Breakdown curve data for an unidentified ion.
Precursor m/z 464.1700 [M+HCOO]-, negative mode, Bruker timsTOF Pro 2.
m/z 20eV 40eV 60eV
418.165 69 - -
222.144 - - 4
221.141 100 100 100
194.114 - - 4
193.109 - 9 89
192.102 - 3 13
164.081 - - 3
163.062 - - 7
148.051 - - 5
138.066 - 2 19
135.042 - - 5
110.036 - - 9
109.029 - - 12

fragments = 418.165 C20H25ClN5O3-, 221.141 C11H17N4O-, 193.109 C9H13N4O-, 138.066 C6H8N3O-
formula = C20H26ClN5O3
smiles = CCOc1cc(NC2CCN(C(=O)NCc3ccc(Cl)cc3OC)CC2)ncn1
name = N-[(4-chloro-2-methoxyphenyl)methyl]-4-[(6-ethoxypyrimidin-4-yl)amino]piperidine-1-carboxamide
